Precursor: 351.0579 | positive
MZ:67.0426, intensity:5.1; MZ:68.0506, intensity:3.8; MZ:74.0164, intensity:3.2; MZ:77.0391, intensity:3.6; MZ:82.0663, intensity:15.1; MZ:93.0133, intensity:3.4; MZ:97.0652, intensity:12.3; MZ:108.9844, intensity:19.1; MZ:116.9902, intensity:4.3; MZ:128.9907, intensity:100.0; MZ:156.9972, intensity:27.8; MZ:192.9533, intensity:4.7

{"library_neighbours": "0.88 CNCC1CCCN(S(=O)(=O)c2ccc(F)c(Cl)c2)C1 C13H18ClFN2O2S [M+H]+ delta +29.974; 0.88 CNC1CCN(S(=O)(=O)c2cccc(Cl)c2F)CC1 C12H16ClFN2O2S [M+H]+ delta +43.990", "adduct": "[M+H]+", "neutral_mass": "350.0503", "candidate_formulas": "C13H16ClFN2O4S (+0.8 ppm), C12H16FN2O5PS (+1.3 ppm), C22H10N2OS (-2.2 ppm); 134 CHNOPSFCl formulas within 10 ppm", "formula": "C13H16ClFN2O4S", "groups": "amide; sulfonamide; benzene ring; aryl fluoride; aryl chloride", "smiles": "NC(=O)C1(CNS(=O)(=O)c2cc(Cl)ccc2F)CCOCC1", "name": "4-[(5-chloro-2-fluorobenzenesulfonamido)methyl]oxane-4-carboxamide", "instrument": "Bruker timsTOF Pro 2", "collision_energy": "60 eV", "ccs": "175.4"}
